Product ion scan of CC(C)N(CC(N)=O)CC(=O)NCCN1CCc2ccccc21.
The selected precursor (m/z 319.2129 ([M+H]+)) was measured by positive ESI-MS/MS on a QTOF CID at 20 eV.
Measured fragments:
abundant: m/z 129.1031 200.1396 274.1921 319.2130
less abundant: m/z 86.0965 155.1190 158.0930 163.1239 183.1137 203.1183 277.1665 302.1859
low abundance: m/z 87.0553 141.0654 146.0975 232.1428
CCS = 177.3
